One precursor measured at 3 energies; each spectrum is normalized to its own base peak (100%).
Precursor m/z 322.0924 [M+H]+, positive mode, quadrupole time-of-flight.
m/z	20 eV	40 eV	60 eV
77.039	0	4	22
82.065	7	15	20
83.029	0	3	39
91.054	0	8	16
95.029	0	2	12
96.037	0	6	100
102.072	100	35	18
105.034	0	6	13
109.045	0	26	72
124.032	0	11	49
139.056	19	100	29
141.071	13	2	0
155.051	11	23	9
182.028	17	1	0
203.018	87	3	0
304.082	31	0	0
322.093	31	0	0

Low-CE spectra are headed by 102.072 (C5H9FN+); high-CE spectra are headed by 96.037 (C6H5F+).
Product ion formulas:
304.082 C13H16F2NO3S+, 203.018 C8H8FO3S+, 182.028 C5H9FNO3S+, 141.071 C8H10FO+, 124.032 C7H5FO+, 109.045 C7H6F+, 105.034 C7H5O+, 102.072 C5H9FN+
What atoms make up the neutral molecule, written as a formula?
C13H17F2NO4S
Give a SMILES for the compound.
COc1ccc(S(=O)(=O)N2CC(F)CC2CO)c(C)c1F
